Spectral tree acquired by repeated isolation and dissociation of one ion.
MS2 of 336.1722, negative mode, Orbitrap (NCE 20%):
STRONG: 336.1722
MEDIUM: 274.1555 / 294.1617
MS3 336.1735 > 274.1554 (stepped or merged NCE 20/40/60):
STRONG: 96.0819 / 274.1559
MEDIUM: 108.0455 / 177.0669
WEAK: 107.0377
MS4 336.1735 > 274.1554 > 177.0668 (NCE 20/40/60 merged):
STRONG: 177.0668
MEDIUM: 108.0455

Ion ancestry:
C17H23FN3O3- -(C2H3FO)-> C15H20N3O2- -(C6H11N)-> C9H9N2O2-
- What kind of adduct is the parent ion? [M-H]-
- What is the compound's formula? C17H24FN3O3
- Structure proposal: c1(F)ccc(NC(C)=O)cc1C(=O)N1CCN(C(CC)CO)CC1
